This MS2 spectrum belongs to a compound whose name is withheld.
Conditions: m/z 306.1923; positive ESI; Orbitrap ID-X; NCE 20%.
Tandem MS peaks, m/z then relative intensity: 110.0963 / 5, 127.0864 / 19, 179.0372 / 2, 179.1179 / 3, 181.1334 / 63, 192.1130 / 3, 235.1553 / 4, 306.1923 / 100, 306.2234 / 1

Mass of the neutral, [M+H]+ basis: 306.1923 - 1.0073 = 305.1850 Da
The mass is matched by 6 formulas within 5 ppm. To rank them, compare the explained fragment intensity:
C15H23N5O2 -0.5 ppm, 98%
C12H24FN5O3 -4.2 ppm, 88%
C10H24ClN9 +2.3 ppm, 16%
C15H23N5O2 was retained as the molecular formula: -0.5 ppm, RDBE 7, best fragment agreement.
Explaining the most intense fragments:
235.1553 C12H19N4O+, loss of C3H5NO
192.1130 C10H14N3O+, loss of C5H10N2O
181.1334 C10H17N2O+, loss of C5H7N3O
127.0864 C6H11N2O+, loss of C9H13N3O
110.0963 C7H12N+, loss of C8H12N4O2
Rough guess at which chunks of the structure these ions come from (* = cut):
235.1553 *CC(*)N1CCC(NC(=O)c2cn(C)cn2)CC1
192.1130 *CCC(CC*)NC(=O)c1cn(C)cn1
181.1334 *C1CCN(C2CCN(C)C2=O)CC1
Confirmed: CN1CCC(N2CCC(NC(=O)c3cn(C)cn3)CC2)C1=O (C15H23N5O2).
